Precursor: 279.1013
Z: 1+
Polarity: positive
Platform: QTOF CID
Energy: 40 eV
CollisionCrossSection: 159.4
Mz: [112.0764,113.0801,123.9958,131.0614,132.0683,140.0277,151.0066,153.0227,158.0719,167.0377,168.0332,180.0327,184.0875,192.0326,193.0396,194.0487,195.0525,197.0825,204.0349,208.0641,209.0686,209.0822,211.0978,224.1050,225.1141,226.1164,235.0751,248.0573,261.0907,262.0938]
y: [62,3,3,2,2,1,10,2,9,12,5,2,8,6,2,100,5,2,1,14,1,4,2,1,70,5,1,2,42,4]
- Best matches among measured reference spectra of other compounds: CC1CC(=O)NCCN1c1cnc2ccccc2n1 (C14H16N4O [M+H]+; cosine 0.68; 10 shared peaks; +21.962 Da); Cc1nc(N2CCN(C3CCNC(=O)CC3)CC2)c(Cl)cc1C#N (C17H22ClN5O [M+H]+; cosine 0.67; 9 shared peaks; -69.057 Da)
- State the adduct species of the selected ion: [M+H]+
- Which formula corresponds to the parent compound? C13H15ClN4O
- Exercise: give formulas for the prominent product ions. 261.0907 C13H14ClN4+; 225.1141 C13H13N4+; 208.0641 C10H11ClN3+; 194.0487 C9H9ClN3+; 167.0377 C8H8ClN2+; 158.0719 C9H8N3+; 151.0066 C7H4ClN2+; 112.0764 C6H10NO+
- Tentative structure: Cc1nc(N2CCC(=O)N(C)CC2)c(Cl)cc1C#N
